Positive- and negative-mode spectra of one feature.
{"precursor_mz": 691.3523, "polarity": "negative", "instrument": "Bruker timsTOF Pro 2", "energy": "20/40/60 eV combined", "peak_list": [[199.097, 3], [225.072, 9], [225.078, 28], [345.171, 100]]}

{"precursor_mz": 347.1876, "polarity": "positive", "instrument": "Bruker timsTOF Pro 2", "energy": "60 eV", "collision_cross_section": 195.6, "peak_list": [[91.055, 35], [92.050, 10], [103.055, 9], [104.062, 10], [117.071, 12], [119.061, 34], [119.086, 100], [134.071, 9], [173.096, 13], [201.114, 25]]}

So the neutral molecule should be 346.1798 from 691.3523 as [2M-H]-; 346.1803 from 347.1876 as [M+H]+.
{"formula": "C21H22N4O", "fragments": "from the [2M-H]- precursor, 345.171 C21H21N4O-, 225.078 C12H9N4O-", "smiles": "C1(c2n[nH]c(-c3cccc(NC(=O)Cc4cc(C)ccc4C)c3)n2)CC1"}
